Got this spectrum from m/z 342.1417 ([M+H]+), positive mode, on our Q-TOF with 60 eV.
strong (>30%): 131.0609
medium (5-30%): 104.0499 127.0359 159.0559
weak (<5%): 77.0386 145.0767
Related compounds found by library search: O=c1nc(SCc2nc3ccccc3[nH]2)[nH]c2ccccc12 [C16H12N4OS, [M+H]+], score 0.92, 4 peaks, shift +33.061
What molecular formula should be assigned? C19H17F2N3O
Count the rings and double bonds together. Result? 12
Candidate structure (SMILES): O=C(Cc1c[nH]c2ncccc12)N(Cc1ccc(F)cc1F)C1CC1
